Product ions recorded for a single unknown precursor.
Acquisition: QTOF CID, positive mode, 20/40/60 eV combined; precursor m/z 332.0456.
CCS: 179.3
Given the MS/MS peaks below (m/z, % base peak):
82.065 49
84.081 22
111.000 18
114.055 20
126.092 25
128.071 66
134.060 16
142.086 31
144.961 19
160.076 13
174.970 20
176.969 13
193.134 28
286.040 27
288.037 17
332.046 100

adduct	[M+H]+
formula	C14H15Cl2NO4
smiles	c1c(Cl)cc(Cl)cc1OCC(=O)N1CCC(C(=O)O)CC1
